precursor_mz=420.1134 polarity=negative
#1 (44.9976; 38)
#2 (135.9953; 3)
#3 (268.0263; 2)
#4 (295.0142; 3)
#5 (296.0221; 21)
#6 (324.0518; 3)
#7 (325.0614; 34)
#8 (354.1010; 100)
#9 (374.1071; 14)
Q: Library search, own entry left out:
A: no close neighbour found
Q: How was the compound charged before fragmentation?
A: [M+HCOO]-
Q: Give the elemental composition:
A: C19H19ClFN3O2
Q: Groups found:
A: benzene ring, pyrimidine, aryl fluoride, aryl chloride
Q: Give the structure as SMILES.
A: CCOc1cc2ncnc(NCc3c(F)cccc3Cl)c2cc1OCC
Q: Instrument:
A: Orbitrap ID-X
Q: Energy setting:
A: NCE 15/20/60 merged
